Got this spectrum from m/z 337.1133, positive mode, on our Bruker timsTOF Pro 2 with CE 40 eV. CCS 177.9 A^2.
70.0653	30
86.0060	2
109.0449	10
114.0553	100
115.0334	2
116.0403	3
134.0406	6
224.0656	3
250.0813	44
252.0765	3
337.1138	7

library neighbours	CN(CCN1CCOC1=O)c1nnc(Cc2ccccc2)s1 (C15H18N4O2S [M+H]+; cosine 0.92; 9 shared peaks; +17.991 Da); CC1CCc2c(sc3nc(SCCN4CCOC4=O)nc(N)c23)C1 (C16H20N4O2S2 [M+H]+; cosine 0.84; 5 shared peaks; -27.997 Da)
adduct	[M+H]+
candidate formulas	C15H17FN4O2S (+1.2 ppm), C12H18F2N4O3S (-2.2 ppm), C20H14F2N2O (-4.2 ppm); 82 CHNOPSFCl formulas within 10 ppm
formula	C15H17FN4O2S
fragments	250.0813 C12H13FN3S+; 114.0553 C5H8NO2+; 109.0449 C7H6F+; 70.0653 C4H8N+
smiles	CN(CCN1CCOC1=O)c1nnc(Cc2ccc(F)cc2)s1
name	3-[2-({5-[(4-fluorophenyl)methyl]-1,3,4-thiadiazol-2-yl}(methyl)amino)ethyl]-1,3-oxazolidin-2-one
